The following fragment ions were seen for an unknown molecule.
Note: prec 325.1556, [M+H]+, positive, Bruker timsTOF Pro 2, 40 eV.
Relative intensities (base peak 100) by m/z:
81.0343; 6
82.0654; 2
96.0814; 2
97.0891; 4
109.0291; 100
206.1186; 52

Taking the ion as [M+H]+, the neutral mass is 325.1556 - 1.0073 = 324.1483 Da.
Within 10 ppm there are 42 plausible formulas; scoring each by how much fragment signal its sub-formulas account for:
C16H21FN2O4 -0.7 ppm, 100%
C12H20N8OS +0.8 ppm, 100%
C19H20N2O3 +2.9 ppm, 100%
C9H18F2N8O3 +4.1 ppm, 100%
C13H22F2N2O5 -4.2 ppm, 100%
Rather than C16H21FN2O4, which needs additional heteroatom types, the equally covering C19H20N2O3 is selected (+2.9 ppm, RDBE 11).
Assign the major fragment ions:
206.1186 C12H16NO2+, loss of C7H5NO
109.0291 C6H5O2+, loss of C13H16N2O
97.0891 C6H11N+, loss of C13H10NO3
81.0343 C5H5O+, loss of C14H16N2O2
Structural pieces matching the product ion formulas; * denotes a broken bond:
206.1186 *Cc1ccoc1C(=O)N1CCCCCC1
109.0291 *Cc1ccoc1C(*)=O
97.0891 *N1CCCCCC1
81.0343 *Cc1ccoc1*
Answer: 3-{[2-(azepane-1-carbonyl)furan-3-yl]methoxy}benzonitrile; C19H20N2O3; N#Cc1cccc(OCc2ccoc2C(=O)N2CCCCCC2)c1
